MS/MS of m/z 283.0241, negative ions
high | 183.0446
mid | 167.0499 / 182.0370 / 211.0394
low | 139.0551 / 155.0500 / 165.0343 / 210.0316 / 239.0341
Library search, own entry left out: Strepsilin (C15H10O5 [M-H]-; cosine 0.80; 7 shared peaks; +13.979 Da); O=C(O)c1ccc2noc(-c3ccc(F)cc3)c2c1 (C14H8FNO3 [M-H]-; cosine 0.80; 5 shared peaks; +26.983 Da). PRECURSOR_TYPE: [M-H]-. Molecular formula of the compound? C15H8O6. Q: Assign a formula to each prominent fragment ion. 239.0341 C14H7O4-, 211.0394 C13H7O3-, 183.0446 C12H7O2-, 182.0370 C12H6O2-, 167.0499 C12H7O-. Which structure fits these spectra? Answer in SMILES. O=C(O)c1cc(O)c2c(c1)C(=O)c1cccc(O)c1C2=O. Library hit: Rhein. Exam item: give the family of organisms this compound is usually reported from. Polygonaceae. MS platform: Orbitrap ID-X. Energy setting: NCE 60%.
